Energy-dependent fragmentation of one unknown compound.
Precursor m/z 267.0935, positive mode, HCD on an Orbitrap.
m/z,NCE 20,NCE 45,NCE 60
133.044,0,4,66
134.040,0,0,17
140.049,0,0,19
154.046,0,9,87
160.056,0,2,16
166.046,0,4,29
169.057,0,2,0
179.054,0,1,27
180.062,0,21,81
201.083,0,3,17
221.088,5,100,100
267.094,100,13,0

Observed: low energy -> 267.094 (C13H13F2N2O2+) base peak; high energy -> 221.088 (C12H11F2N2+) base peak.
Which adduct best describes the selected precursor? [M+H]+. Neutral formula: C13H12F2N2O2. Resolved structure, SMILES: Cc1nn(-c2ccc(F)cc2F)c(C)c1CC(=O)O.
